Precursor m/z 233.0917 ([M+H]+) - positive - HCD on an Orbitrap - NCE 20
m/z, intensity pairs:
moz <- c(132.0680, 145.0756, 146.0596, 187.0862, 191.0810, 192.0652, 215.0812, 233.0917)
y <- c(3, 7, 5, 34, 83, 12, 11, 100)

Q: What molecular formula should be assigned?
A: C12H12N2O3
Q: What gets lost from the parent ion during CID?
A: H2O (water) to 215.0812, C2H2O (ketene) to 191.0810, CH2O2 (formic acid (or H2O + CO)) to 187.0862
Q: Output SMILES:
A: CC(=O)Nc1cccc2c1ccn2CC(=O)O
Q: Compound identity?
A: 2-(4-acetamido-1H-indol-1-yl)acetic acid
